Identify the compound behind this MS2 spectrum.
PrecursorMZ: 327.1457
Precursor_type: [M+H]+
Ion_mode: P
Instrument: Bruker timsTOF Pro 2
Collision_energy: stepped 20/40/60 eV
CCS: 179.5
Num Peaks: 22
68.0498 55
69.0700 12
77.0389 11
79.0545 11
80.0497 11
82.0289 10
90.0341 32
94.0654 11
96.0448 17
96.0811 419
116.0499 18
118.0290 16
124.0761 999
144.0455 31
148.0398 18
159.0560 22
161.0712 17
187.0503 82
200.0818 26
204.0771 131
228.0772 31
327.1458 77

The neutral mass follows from [M+H]+ as 327.1457 - 1.0073 = 326.1384 Da.
Considering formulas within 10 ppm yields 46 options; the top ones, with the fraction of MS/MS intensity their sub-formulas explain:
C10H18N10OS -0.5 ppm, 100%
C17H18N4O3 +1.6 ppm, 100%
C11H19N8O2P +4.8 ppm, 100%
Rather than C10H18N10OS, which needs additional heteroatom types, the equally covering C17H18N4O3 is selected (+1.6 ppm, RDBE 11).
Diagnostic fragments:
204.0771 C10H10N3O2+, loss of C7H9NO
187.0503 C10H7N2O2+, loss of C7H12N2O
124.0761 C7H10NO+, loss of C10H9N3O2
96.0811 C6H10N+, loss of C11H9N3O3
68.0498 C4H6N+, loss of C13H13N3O3
Substructures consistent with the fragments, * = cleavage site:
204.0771 *NC(=O)c1cccc(-c2nnc(C)o2)c1
187.0503 *C(=O)c1cccc(-c2nnc(C)o2)c1
124.0761 *C1CC(=O)N(C2CC2)C1
68.0498 *CN(*)C1CC1
Record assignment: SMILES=Cc1nnc(-c2cccc(C(=O)NC3CC(=O)N(C4CC4)C3)c2)o1; formula=C17H18N4O3
